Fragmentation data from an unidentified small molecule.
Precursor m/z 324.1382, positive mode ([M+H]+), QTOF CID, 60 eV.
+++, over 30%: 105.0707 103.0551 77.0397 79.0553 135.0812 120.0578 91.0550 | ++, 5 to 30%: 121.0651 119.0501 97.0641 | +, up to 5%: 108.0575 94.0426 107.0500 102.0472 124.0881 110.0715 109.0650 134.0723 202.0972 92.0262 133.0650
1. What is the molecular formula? C15H21N3O3S
2. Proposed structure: CCCn1c(C)nnc1S(=O)(=O)CCc1ccc(OC)cc1
